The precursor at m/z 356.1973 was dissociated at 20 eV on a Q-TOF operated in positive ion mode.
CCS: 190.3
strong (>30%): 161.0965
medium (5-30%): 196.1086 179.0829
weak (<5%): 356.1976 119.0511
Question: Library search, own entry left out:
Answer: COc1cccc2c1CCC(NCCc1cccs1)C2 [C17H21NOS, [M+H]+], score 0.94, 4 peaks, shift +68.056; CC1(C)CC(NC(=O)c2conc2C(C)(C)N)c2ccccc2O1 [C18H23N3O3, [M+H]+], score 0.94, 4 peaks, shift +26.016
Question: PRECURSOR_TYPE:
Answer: [M+H]+
Question: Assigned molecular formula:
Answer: C20H25N3O3
Question: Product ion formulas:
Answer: 196.1086 C9H14N3O2+, 179.0829 C9H11N2O2+, 161.0965 C11H13O+
Question: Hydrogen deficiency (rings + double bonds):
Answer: 10
Question: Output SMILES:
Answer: CC1(C)CC(NC(=O)c2c[nH]nc2C2CCOCC2)c2ccccc2O1
